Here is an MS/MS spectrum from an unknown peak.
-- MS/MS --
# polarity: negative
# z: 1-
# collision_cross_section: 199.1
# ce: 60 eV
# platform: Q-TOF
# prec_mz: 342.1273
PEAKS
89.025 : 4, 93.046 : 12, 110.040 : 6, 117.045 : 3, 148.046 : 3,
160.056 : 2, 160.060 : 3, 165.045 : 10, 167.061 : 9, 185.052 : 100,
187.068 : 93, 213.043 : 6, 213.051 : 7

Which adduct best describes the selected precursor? [M-H]-. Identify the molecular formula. C18H18FN3O3. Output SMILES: O=C(O)C1CCN(C(=O)c2cccnc2Nc2cccc(F)c2)CC1.
